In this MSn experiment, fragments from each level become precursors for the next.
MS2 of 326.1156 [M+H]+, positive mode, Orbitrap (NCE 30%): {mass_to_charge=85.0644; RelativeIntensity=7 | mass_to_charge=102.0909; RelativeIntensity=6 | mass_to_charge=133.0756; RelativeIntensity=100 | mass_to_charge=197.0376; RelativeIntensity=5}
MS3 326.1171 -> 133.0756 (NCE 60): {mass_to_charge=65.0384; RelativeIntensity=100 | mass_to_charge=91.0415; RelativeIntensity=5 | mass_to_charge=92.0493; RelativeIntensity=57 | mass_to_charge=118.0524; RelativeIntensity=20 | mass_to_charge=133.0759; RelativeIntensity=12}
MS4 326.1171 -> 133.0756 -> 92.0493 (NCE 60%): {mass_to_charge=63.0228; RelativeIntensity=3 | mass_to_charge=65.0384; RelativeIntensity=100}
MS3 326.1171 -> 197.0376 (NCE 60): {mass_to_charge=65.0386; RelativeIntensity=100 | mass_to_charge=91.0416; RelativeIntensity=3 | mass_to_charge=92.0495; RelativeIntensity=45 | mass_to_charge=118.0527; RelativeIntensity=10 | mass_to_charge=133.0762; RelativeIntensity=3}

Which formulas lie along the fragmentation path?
C14H20N3O4S+ -(C6H11NO4S)-> C8H9N2+ -(C2H3N)-> C6H6N+
C14H20N3O4S+ -(C6H11NO2)-> C8H9N2O2S+
- State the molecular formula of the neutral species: C14H19N3O4S
- Resolved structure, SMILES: CN1c2ccccc2N(CC(=O)NCC2CCCO2)S1(=O)=O
